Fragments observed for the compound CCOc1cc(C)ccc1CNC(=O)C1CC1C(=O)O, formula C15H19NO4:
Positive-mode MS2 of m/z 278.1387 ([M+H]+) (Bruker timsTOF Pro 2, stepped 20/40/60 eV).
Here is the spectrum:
149.097 999 C10H13O+
121.102 133 C9H13+
121.066 145 C8H9O+
113.024 28 C5H5O3+
105.071 582 C8H9+
103.055 89 C8H7+
93.071 45 C7H9+
91.055 62 C7H7+
79.055 141 C6H7+
77.040 160 C6H5+
